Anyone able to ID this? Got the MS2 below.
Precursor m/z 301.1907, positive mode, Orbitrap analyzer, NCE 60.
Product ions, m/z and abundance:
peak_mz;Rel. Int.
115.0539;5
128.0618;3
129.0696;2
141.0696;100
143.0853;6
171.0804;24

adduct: [M+H]+
neutral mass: 300.1838
precursor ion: C18H25N2O2+
fragments: 171.0804 C12H11O+, 143.0853 C11H11+, 141.0696 C11H9+, 115.0539 C9H7+
formula: C18H24N2O2
rdbe: 8
groups: methoxy, secondary amine, tertiary amine, benzene ring, morpholine
name: N-[(2-methoxynaphthalen-1-yl)methyl]-2-(morpholin-4-yl)ethanamine
smiles: c1(OC)ccc2ccccc2c1CNCCN1CCOCC1
